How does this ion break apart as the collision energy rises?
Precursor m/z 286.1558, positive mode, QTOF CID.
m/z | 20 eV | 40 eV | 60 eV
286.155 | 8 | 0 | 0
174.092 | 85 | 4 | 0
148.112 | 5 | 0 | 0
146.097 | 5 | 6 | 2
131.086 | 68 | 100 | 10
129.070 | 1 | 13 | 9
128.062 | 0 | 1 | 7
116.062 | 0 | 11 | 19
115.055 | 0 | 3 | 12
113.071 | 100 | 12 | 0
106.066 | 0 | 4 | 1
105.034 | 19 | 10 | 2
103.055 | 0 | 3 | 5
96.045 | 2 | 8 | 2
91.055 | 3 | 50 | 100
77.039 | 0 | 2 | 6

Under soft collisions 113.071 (C5H9N2O+) leads; under hard collisions 91.055 (C7H7+) leads.
Question: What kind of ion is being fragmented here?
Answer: [M+H]+
Question: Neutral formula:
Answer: C16H19N3O2
Question: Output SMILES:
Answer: Cc1cc(CNC(=O)N2CCCC2c2ccccc2)no1
